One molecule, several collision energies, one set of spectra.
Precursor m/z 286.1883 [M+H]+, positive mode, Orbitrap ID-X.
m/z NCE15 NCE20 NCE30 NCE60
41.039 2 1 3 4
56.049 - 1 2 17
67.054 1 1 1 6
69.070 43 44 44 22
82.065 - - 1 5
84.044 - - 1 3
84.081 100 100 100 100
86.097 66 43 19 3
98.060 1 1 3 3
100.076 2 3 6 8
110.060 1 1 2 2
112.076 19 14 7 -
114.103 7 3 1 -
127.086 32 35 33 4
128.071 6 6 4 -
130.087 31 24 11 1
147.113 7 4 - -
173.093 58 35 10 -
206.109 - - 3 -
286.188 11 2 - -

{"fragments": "173.093 C7H13N2O3+, 130.087 C6H12NO2+, 127.086 C6H11N2O+, 112.076 C6H10NO+, 86.097 C5H12N+, 84.081 C5H10N+, 69.070 C5H9+, 56.049 C3H6N+", "formula": "C12H23N5O3", "smiles": "CC1(CCCNC(=O)NCCCCC(N)C(=O)O)N=N1", "name": "DiZPK"}
